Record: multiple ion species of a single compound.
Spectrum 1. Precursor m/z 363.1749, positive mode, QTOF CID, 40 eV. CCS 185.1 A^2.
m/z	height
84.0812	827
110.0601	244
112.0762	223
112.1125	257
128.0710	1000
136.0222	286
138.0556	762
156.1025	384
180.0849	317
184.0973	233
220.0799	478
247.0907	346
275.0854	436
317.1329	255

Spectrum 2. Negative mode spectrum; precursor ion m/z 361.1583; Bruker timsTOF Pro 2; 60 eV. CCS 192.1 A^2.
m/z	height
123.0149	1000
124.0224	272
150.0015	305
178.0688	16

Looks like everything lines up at 362.1676 from 363.1749 as [M+H]+, 362.1656 from 361.1583 as [M-H]- neutral.
{"formula": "C19H26N2O3S", "fragments": "from the [M-H]- precursor, 150.0015 C7H4NOS-; 124.0224 C6H6NS-; 123.0149 C6H5NS-", "smiles": "C1CC(C)Sc2ccccc2N1C(=O)C1CCN(C(=O)OCC)CC1", "name": "ethyl 4-(2-methyl-2,3,4,5-tetrahydro-1,5-benzothiazepine-5-carbonyl)piperidine-1-carboxylate"}
